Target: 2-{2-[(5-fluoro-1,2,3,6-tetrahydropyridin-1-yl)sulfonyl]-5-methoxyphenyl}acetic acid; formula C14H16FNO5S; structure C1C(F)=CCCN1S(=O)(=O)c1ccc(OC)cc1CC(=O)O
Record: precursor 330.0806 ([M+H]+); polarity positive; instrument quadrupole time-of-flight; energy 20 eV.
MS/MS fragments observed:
[102.0716,11][C5H9FN+] [155.0162,3][C7H7O2S+] [183.0117,6] [194.0278,2]
[201.0217,96][C8H9O4S+] [203.0192,3] [212.0378,46][C9H10NO3S+] [228.0323,9][C9H10NO4S+]
[229.0168,27][C9H9O5S+] [240.0325,20][C10H10NO4S+] [284.0760,3][C13H15FNO3S+] [312.0702,100][C14H15FNO4S+]
[330.0805,3][C14H17FNO5S+]
Ion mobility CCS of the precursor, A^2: 164.5
